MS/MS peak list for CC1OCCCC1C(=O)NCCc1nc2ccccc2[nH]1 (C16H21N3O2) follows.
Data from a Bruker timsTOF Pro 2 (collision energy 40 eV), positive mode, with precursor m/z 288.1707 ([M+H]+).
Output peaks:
92.050:4 C6H6N+
99.081:3 C6H11O+
133.077:14 C8H9N2+
145.077:100 C9H9N2+
162.103:8 C9H12N3+
188.083:3 C10H10N3O+
Ion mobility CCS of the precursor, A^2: 170.2
